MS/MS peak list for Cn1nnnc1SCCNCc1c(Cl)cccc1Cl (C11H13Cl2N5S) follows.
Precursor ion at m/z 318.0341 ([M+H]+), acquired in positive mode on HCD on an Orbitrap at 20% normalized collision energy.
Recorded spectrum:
strong (>30%): 233.990 202.018 188.003
medium (5-30%): 318.034 158.976
weak (<5%): 190.948 173.987 170.990 143.038 131.051
